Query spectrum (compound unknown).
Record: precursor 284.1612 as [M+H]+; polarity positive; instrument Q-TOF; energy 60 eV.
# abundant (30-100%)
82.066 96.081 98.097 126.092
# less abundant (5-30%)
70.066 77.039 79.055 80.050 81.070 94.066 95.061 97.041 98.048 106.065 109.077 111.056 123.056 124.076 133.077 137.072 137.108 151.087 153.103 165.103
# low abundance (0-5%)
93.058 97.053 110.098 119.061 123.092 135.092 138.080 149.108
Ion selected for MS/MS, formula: C13H22N3O4+. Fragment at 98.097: C6H12N+. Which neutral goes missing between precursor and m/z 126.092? C6H10N2O3. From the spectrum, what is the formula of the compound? C13H21N3O4. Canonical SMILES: CCOCC1CCCCN1C(=O)Cn1nc(C)oc1=O. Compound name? 3-{2-[2-(ethoxymethyl)piperidin-1-yl]-2-oxoethyl}-5-methyl-2,3-dihydro-1,3,4-oxadiazol-2-one.
